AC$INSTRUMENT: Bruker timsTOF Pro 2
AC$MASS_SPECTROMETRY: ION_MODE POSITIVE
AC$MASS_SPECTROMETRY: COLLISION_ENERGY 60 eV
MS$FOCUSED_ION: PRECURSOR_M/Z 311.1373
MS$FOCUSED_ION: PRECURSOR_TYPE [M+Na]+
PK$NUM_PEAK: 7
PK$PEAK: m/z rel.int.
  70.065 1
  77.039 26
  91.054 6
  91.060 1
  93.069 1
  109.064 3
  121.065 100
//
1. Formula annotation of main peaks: 121.065 C8H9O+, 91.054 C7H7+, 77.039 C6H5+
2. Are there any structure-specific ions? 91.054 = benzyl/tropylium; 77.039 = phenyl
3. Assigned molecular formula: C16H20N2O3
4. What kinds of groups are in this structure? amide, benzene ring
5. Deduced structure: CCCOc1ccc(CNC(=O)c2cc(C)on2)c(C)c1
6. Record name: 5-methyl-N-[(2-methyl-4-propoxyphenyl)methyl]-1,2-oxazole-3-carboxamide
